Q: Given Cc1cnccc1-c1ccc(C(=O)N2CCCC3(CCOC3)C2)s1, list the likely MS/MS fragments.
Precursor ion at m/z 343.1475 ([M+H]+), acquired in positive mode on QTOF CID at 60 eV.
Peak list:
176.053:999[C10H10NS+] 118.065:171[C8H8N+] 175.045:88[C10H9NS+] 130.065:82 174.037:59[C10H8NS+] 178.050:54 143.073:51 343.147:48[C19H23N2O2S+] 117.057:34[C8H7N+] 91.054:31[C7H7+] 204.048:31[C11H10NOS+] 189.061:29[C11H11NS+] 144.080:28 202.033:27[C11H8NOS+] 219.058:25[C11H11N2OS+] 134.019:22
Collision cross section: 188.7
